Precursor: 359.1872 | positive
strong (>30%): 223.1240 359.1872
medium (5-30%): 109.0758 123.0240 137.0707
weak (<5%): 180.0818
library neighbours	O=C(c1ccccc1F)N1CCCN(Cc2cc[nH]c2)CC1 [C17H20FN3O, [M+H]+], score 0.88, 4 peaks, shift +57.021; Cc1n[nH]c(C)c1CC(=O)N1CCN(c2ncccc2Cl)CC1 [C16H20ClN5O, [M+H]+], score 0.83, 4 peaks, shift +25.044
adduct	[M+H]+
candidate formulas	C19H23FN4O2 (-1.6 ppm), C12H20F2N10O (+2.7 ppm), C14H32ClN2O4P (+3.1 ppm), C16H32F2O2S2 (-3.5 ppm); 32 CHNOPSFCl formulas within 5 ppm
formula	C19H23FN4O2
fragments	223.1240 C12H16FN2O+, 123.0240 C7H4FO+, 109.0758 C6H9N2+
smiles	C(=O)(Cc1c(C)n[nH]c1C)N1CCCN(C(=O)c2ccc(F)cc2)CC1
instrument	Orbitrap ID-X
collision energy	NCE 20%
